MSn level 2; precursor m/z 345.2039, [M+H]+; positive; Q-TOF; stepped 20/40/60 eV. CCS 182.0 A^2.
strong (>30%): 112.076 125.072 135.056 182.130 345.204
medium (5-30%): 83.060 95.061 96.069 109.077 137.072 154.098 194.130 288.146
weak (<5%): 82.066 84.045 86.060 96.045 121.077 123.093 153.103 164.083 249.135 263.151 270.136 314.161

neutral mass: 344.1961
precursor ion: C17H25N6O2+
fragments: 288.146 C14H18N5O2+; 194.130 C10H16N3O+; 182.130 C9H16N3O+; 154.098 C7H12N3O+; 135.056 C7H7N2O+; 125.072 C6H9N2O+; 112.076 C6H10NO+; 109.077 C6H9N2+
formula: C17H24N6O2
rdbe: 9
groups: amide; tertiary amine; morpholine; imidazole; pyrazole
smiles: CN1CCOC(CNC(=O)c2n[nH]c3c2CCC3)C1c1cncn1C
